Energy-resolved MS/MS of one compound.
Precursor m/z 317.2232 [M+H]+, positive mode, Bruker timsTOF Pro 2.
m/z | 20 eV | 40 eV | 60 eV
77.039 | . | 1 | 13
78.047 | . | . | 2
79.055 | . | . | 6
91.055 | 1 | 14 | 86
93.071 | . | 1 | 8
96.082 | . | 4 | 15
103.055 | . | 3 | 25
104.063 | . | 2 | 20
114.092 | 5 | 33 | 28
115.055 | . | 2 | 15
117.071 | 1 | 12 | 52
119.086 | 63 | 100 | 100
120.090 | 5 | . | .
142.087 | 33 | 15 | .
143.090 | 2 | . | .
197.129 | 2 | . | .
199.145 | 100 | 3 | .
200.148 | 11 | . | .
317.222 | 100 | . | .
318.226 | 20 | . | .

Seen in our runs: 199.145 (C10H19N2O2+) tops the low-energy scan, 119.086 (C9H11+) tops the high-energy scan.
Determine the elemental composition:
C19H28N2O2
Structure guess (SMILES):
Cc1ccccc1C(C)N1CCC(C(O)C(=O)NC2CC2)CC1
